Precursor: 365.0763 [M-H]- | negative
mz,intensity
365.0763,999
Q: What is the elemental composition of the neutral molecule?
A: C20H15FN2O2S
Q: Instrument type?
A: Orbitrap ID-X
Q: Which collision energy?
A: 20% (normalized)
